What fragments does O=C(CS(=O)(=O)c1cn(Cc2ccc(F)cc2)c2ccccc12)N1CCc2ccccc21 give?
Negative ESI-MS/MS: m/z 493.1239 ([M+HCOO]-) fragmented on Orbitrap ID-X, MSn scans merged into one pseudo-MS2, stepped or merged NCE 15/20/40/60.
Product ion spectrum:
# small peaks (up to 5%)
44.9976	234.0713	220.0064 [C10H6NO3S-]
# mid-size peaks (5 to 30%)
447.1166 [C25H20FN2O3S-]	118.0657 [C8H8N-]	116.0500 [C8H6N-]	127.0423
# big peaks (over 30%)
218.9984	328.0433	155.0369
